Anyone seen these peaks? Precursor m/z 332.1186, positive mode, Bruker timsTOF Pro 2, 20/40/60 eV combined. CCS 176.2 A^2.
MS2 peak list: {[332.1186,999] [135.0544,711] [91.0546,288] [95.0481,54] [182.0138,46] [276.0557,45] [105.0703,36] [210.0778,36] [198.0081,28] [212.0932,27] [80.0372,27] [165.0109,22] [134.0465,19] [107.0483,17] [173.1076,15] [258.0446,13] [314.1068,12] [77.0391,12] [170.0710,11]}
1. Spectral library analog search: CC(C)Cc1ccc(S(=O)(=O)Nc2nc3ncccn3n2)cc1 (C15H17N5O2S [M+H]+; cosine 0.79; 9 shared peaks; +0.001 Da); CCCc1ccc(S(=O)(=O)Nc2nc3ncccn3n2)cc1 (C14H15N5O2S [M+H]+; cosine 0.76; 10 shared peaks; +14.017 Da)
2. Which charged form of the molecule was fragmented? [M+H]+
3. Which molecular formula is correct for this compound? C15H17N5O2S
4. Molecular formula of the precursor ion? C15H18N5O2S+
5. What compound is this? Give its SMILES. CC(C)(C)c1ccccc1S(=O)(=O)Nc1nc2ncccn2n1
6. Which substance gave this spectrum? 2-tert-butyl-N-{[1,2,4]triazolo[1,5-a]pyrimidin-2-yl}benzene-1-sulfonamide
